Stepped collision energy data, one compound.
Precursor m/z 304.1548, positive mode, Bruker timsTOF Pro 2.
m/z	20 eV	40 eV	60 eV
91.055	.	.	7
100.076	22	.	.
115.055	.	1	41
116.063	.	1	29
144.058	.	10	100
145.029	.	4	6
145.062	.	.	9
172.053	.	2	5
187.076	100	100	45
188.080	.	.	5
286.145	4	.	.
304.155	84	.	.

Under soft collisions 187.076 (C12H11O2+) leads; under hard collisions 144.058 (C10H8O+) leads.
Adduct	[M+H]+
Fragments	187.076 C12H11O2+; 144.058 C10H8O+; 116.063 C9H8+; 115.055 C9H7+; 100.076 C5H10NO+
Formula	C17H21NO4
Smiles	CC(C)c1ccc2occ(C(=O)N3CC(O)CC3CO)c2c1
